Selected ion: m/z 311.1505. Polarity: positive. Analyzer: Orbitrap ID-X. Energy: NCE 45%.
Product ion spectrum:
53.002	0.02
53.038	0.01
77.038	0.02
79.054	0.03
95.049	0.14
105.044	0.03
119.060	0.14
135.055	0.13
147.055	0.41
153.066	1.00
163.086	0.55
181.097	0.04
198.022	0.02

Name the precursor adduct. [M+H]+. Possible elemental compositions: C8H20FN8O2P (+0.4 ppm), C17H18N4O2 (+0.8 ppm), C11H24Cl2N6 (-2.3 ppm); 16 CHNOPSFCl formulas within 5 ppm. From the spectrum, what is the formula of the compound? C17H18N4O2. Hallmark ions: 77.038 = phenyl. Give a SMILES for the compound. CCn1nc(C2CC2)cc1C(=O)N1CC(=O)Nc2ccccc21.
